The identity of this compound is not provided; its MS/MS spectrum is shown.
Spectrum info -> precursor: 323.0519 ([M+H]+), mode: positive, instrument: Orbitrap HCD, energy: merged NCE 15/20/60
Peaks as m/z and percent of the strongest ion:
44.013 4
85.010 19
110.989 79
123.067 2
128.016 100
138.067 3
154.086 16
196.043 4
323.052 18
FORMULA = C14H14N2O3S2
NAME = N-[(3,4-dimethoxyphenyl)carbamothioyl]thiophene-2-carboxamide
SMILES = COc1ccc(NC(=S)NC(=O)c2cccs2)cc1OC
